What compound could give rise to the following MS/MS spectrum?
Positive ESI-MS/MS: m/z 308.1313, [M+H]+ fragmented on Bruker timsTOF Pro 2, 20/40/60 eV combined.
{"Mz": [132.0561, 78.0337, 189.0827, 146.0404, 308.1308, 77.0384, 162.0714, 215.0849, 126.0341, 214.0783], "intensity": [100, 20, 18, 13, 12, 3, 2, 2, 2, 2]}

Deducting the [M+H]+ adduct from the precursor gives 308.1313 - 1.0073 = 307.1240 Da.
31 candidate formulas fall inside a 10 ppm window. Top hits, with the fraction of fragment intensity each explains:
C14H15F2N5O -1.4 ppm, 100%
C17H14FN5 +2.3 ppm, 100%
C16H19ClFN3 -3.7 ppm, 99%
C12H17N7OS +8.1 ppm, 78%
C14H18FN5S -8.7 ppm, 100%
Tied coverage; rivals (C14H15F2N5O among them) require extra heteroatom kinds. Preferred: C17H14FN5, +2.3 ppm, RDBE 13.
Formulas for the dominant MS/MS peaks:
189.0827 C11H10FN2+, loss of C6H5N3
146.0404 C9H5FN+, loss of C8H10N4
132.0561 C7H6N3+, loss of C10H9FN2
Fragment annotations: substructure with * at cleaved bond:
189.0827 *CN(C)c1ccc2ccc(F)cc2n1
146.0404 *c1ccc2ccc(F)cc2n1
132.0561 *Cc1nnc2ccccn12
We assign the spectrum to 7-fluoro-N-methyl-N-({[1,2,4]triazolo[4,3-a]pyridin-3-yl}methyl)quinolin-2-amine, formula C17H14FN5, SMILES CN(Cc1nnc2ccccn12)c1ccc2ccc(F)cc2n1.
